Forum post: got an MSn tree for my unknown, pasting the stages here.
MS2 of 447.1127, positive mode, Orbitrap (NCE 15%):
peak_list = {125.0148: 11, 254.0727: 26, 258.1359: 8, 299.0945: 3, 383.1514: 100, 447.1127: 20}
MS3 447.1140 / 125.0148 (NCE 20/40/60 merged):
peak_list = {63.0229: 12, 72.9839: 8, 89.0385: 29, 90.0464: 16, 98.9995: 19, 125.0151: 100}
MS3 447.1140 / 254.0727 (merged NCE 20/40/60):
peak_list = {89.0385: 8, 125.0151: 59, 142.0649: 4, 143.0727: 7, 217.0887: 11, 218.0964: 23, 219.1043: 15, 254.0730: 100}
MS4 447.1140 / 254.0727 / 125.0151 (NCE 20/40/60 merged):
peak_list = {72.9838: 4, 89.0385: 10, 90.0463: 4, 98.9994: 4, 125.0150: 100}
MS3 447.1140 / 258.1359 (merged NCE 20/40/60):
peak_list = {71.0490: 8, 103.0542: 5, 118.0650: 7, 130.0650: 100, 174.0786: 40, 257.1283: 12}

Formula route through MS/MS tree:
C22H24ClN2O4S+, minus C15H18N2O4S gives C7H6Cl+
C22H24ClN2O4S+, minus C7H6ClO2S gives C15H18N2O2+
Adduct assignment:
[M+H]+
Candidate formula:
C22H23ClN2O4S
Structure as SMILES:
O=C(Cn1cc(S(=O)(=O)Cc2ccccc2Cl)c2ccccc21)NCC1CCCO1
